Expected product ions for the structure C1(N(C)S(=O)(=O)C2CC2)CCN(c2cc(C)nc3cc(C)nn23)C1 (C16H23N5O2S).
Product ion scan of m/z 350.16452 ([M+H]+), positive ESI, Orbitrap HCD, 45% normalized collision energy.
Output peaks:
strong (over 30%): 175.09772, 176.10550, 350.16388 | medium (5 to 30%): 82.06490, 83.07272, 147.07889, 163.09734, 164.10544, 189.11322, 201.11314, 202.12105, 203.12888, 215.12946, 217.13223, 230.14003, 244.15543, 245.16298 | weak (up to 5%): 70.06505, 149.10713, 188.10539
